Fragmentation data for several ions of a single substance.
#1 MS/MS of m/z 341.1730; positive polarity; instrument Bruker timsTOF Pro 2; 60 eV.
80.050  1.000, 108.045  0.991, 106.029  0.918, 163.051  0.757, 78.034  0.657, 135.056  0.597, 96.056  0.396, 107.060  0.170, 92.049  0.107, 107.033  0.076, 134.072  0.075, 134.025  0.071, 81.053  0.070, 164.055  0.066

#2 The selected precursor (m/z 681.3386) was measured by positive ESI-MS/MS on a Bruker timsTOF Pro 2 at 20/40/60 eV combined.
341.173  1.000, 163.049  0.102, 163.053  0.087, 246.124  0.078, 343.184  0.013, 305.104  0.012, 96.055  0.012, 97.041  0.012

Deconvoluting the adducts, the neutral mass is 340.1657 from 341.1730 as [M+H]+, 340.1657 from 681.3386 as [2M+H]+.
{"formula": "C17H20N6O2", "fragments": "from the [M+H]+ precursor, 163.051 C8H7N2O2+; 108.045 C6H6NO+; 106.029 C6H4NO+; 80.050 C5H6N+; 78.034 C5H4N+", "smiles": "CNC(=O)c1ccc(C(=O)N2CCC(Nc3cccnn3)CC2)cn1"}
